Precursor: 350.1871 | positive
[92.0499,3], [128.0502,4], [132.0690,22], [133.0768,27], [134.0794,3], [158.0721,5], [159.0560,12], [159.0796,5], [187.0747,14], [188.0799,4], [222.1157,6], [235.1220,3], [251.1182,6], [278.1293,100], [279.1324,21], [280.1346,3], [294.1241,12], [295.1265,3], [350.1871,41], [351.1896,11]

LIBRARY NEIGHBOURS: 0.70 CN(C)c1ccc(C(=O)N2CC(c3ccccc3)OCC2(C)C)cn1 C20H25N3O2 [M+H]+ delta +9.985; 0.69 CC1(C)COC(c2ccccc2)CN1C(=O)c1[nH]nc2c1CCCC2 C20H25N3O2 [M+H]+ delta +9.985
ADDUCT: [M+H]+
FORMULA: C21H23N3O2
SMILES: c1ccccc1C1CN(C(=O)c2cnc3ccc(C)cn23)C(C)(C)CO1
INSTRUMENT: Bruker timsTOF Pro 2
COLLISION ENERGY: 40 eV
CCS: 184.8
